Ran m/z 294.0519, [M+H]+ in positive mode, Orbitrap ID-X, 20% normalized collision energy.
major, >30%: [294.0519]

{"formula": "C10H10F3N3O2S"}
